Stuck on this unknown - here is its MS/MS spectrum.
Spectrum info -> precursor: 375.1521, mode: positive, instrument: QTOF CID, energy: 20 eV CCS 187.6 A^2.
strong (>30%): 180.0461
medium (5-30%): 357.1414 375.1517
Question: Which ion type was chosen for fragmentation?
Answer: [M+H]+
Question: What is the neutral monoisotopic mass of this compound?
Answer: 374.1442
Question: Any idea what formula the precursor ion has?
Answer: C20H21F2N2O3+
Question: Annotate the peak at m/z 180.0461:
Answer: C9H7FNO2+
Question: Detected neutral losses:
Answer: H2O (water) to 357.1414
Question: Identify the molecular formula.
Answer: C20H20F2N2O3
Question: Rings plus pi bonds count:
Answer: 11
Question: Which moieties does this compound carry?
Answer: amide, alcohol, benzene ring, pyrrolidine, aryl fluoride
Question: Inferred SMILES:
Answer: CC(=O)Nc1ccc(F)c(C(=O)N2CCC(O)(Cc3ccc(F)cc3)C2)c1
